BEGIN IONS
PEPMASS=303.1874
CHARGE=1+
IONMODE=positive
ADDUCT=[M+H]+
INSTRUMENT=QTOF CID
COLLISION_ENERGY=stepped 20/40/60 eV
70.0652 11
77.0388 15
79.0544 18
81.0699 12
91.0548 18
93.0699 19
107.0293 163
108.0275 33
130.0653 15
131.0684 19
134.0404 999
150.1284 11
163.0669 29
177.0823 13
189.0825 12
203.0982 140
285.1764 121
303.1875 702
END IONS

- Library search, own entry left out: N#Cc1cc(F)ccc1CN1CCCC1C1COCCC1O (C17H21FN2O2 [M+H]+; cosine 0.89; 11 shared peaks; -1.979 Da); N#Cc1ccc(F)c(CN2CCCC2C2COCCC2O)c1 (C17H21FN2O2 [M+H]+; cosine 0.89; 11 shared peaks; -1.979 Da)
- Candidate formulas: C18H23FN2O (+2.3 ppm), C8H21F3N8O (+3.6 ppm), C15H27FN2OS (-8.9 ppm); 16 CHNOPSFCl formulas within 10 ppm
- Assigned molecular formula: C18H23FN2O
- Precursor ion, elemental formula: C18H24FN2O+
- Assign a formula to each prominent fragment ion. 285.1764 C18H22FN2+; 203.0982 C12H12FN2+; 134.0404 C8H5FN+; 107.0293 C7H4F+
- Compound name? 2-fluoro-5-{[2-(2-hydroxycyclohexyl)pyrrolidin-1-yl]methyl}benzonitrile
- Connectivity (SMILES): c1cc(F)c(C#N)cc1CN1CCCC1C1CCCCC1O
